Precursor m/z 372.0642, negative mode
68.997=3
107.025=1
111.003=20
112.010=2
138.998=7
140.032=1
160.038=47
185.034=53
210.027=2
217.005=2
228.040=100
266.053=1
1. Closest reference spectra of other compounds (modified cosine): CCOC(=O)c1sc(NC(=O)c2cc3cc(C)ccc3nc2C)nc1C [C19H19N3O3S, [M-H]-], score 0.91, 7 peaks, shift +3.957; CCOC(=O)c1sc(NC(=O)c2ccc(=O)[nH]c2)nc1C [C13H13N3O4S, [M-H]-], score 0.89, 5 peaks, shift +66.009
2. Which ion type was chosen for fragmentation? [M-H]-
3. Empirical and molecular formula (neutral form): C15H14F3N3O3S
4. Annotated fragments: 185.034 C8H4F3N2-, 160.038 C7H5F3N-, 111.003 C4H3N2S-
5. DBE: 9
6. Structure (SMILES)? CCOC(=O)c1sc(NC(=O)c2ccc(C(F)(F)F)nc2C)nc1C
7. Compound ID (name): ethyl 4-methyl-2-[2-methyl-6-(trifluoromethyl)pyridine-3-amido]-1,3-thiazole-5-carboxylate
8. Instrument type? Bruker timsTOF Pro 2
9. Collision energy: 60 eV
10. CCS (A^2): 187.4
